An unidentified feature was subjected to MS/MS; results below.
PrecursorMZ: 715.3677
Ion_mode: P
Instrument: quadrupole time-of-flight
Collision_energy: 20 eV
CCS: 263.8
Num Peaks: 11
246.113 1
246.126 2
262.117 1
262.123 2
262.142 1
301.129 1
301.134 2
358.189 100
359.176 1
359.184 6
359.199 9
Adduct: [2M+H]+
Fragments: 358.189 C18H24N5O3+
Formula: C18H23N5O3
Rdbe: 10
Smiles: Cc1cc(CNC(=O)C2CC(=O)N(C3CC3)C2c2cnn(C)c2C)on1
